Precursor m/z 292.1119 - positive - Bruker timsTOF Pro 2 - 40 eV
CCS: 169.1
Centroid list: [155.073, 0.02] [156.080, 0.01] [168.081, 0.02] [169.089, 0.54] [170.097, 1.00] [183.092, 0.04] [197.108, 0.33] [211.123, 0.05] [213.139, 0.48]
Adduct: [M+H]+
Neutral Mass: 291.1041
Precursor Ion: C14H18N3O2S+
Fragments: 213.139 C14H17N2+; 211.123 C14H15N2+; 197.108 C13H13N2+; 170.097 C12H12N+; 169.089 C12H11N+
Formula: C14H17N3O2S
Rdbe: 8
Groups: sulfonamide, benzene ring, pyridine
Smiles: CCN(Cc1cccc(-c2ccncc2)c1)S(N)(=O)=O
